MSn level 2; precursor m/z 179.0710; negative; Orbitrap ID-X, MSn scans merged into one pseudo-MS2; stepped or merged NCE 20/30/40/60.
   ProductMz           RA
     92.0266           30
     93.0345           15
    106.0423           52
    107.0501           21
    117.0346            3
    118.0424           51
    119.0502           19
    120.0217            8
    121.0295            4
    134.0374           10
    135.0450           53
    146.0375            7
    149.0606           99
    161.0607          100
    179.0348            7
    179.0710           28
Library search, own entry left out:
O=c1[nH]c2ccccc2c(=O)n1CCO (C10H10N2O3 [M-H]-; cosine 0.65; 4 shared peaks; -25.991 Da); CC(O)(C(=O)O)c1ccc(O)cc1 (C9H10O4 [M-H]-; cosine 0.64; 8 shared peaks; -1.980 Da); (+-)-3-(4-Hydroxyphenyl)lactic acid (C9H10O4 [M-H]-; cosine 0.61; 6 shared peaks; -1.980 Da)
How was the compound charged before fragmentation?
[M-H]-
What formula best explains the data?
C10H12O3
What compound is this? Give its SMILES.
CC(=O)c1ccc(O)c(CCO)c1
